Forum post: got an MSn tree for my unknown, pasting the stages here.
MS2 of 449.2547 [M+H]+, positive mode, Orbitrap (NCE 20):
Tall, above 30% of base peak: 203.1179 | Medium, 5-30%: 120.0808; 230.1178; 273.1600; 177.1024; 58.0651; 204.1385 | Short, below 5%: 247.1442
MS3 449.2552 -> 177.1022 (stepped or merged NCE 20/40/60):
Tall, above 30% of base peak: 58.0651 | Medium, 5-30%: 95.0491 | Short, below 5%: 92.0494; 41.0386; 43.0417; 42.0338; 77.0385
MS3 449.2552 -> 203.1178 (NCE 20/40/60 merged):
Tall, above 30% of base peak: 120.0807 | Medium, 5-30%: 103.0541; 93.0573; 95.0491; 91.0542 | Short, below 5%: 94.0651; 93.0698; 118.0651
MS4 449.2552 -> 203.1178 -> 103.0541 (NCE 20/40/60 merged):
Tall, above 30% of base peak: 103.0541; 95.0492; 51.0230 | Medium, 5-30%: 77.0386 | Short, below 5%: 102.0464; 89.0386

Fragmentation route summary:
C26H33N4O3+ -(C16H20N2O2)-> C10H13N2O+
C26H33N4O3+ -(C14H18N2O2)-> C12H15N2O+ -(C4H8N2O)-> C8H7+
FORMULA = C26H32N4O3
SMILES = O=C(NC(C)c1ccc(NC(=O)NC2CC2)cc1)N1CC(c2ccccc2)C2COCCC21
